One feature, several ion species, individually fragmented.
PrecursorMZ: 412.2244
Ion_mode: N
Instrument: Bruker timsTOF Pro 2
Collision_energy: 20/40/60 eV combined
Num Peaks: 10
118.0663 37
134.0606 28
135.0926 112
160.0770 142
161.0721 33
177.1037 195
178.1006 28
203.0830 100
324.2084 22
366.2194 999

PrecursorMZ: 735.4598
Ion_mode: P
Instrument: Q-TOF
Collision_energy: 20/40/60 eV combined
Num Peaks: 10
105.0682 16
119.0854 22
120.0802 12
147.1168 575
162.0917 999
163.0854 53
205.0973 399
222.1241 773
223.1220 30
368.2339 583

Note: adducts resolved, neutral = 367.2262 from 412.2244 as [M+HCOO]-; 367.2263 from 735.4598 as [2M+H]+.
Q: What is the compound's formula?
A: C22H29N3O2
Q: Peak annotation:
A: from the [2M+H]+ precursor, 368.2339 C22H30N3O2+; 222.1241 C11H16N3O2+; 205.0973 C11H13N2O2+; 162.0917 C10H12NO+; 147.1168 C11H15+
Q: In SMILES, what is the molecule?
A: CC(=O)Nc1cccc(C(C)NC(=O)NC(C)c2ccc(C(C)C)cc2)c1
